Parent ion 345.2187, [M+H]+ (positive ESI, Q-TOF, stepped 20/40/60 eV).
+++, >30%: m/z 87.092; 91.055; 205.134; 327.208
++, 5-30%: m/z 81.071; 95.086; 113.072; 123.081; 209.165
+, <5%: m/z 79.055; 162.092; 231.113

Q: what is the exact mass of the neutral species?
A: 344.2100
Q: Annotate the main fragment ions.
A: 327.208 C20H27N2O2+; 209.165 C12H21N2O+; 205.134 C12H17N2O+; 123.081 C8H11O+; 113.072 C5H9N2O+; 95.086 C7H11+; 91.055 C7H7+; 87.092 C4H11N2+
Q: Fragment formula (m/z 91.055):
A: C7H7+
Q: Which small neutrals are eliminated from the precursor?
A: H2O (water) to 327.208
Q: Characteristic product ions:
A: 91.055 = benzyl/tropylium
Q: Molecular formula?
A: C20H28N2O3
Q: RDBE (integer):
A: 8
Q: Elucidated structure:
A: O=C(Cc1ccccc1)N1CCN(C(=O)CC2(O)CCCCC2)CC1
